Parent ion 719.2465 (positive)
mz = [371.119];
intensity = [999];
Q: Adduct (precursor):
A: [2M+Na]+
Q: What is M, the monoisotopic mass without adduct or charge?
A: 348.1290
Q: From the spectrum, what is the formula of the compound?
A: C13H24N4O3S2
Q: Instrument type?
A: Bruker timsTOF Pro 2
Q: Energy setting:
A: 20 eV
Q: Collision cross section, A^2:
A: 261.4
